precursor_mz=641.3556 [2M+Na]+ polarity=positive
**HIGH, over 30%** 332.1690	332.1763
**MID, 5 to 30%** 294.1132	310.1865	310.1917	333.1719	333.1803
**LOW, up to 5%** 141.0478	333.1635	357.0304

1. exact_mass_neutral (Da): 309.1841
2. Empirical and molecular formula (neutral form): C19H23N3O
3. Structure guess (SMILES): C(=O)(NCc1ccc(C)nc1)N1CCC(Cc2ccccc2)C1
4. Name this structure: 3-benzyl-N-[(6-methylpyridin-3-yl)methyl]pyrrolidine-1-carboxamide
5. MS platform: Bruker timsTOF Pro 2
6. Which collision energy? 40 eV
7. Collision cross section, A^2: 248.5
